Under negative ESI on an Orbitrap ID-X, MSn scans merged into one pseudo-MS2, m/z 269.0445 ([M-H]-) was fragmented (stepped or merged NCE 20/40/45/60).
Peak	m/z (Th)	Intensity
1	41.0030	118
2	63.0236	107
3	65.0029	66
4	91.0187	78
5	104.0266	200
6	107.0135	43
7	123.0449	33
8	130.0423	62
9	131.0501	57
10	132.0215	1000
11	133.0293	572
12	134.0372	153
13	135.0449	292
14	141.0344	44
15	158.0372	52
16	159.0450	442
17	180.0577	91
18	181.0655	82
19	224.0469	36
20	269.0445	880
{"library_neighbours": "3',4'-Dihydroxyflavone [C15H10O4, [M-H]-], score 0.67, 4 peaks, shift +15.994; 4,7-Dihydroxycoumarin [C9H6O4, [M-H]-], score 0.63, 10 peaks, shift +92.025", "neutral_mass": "270.0528", "formula": "C15H10O5", "fragments": "224.0469 C14H8O3-, 135.0449 C8H7O2-, 134.0372 C8H6O2-, 133.0293 C8H5O2-, 132.0215 C8H4O2-, 91.0187 C6H3O-, 63.0236 C5H3-", "rdbe": "11", "class": "Isoflav-2-enes", "np_class": "Shikimates and Phenylpropanoids / Isoflavonoids", "name": "genistein", "smiles": "O=c1c(-c2ccc(O)cc2)coc2cc(O)cc(O)c12", "main_family": "Fabaceae"}
